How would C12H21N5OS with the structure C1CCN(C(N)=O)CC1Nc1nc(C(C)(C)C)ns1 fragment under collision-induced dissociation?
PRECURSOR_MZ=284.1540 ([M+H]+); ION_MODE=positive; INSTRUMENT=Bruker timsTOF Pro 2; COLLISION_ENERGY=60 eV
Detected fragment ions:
mz:67.0547 | rel:15 / mz:68.0492 | rel:17 / mz:70.0651 | rel:21 / mz:71.9903 | rel:26 / mz:80.0492 | rel:36 / mz:81.0451 | rel:24 / mz:82.0649 | rel:43 / mz:83.0726 | rel:34 / mz:84.0805 | rel:75 / mz:85.0104 | rel:27 / mz:86.0060 | rel:15 / mz:87.0012 | rel:29 / mz:87.0261 | rel:19 / mz:92.0496 | rel:46 / mz:93.0452 | rel:25 / mz:108.0685 | rel:52 / mz:109.0763 | rel:78 / mz:114.0376 | rel:100 / mz:170.0760 | rel:26 / mz:237.0803 | rel:15
